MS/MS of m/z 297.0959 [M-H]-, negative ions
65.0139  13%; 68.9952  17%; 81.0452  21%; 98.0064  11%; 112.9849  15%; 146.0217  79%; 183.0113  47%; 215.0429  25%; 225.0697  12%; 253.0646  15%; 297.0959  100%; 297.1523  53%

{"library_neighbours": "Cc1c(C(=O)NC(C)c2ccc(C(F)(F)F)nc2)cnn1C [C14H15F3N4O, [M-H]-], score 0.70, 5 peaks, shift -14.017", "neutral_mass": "298.1041", "candidate_formulas": "C10H20ClFN4OS (+0.5 ppm), C8H16F2N6O2S (+2.8 ppm), C13H13F3N4O (-3.3 ppm); 18 CHNOPSFCl formulas within 5 ppm", "formula": "C13H13F3N4O", "groups": "amide; pyridine; pyrazole; trifluoromethyl", "smiles": "Cc1cc(C(=O)NC(C)c2ccc(C(F)(F)F)nc2)n[nH]1", "instrument": "Orbitrap ID-X", "collision_energy": "merged NCE 20/45/60"}
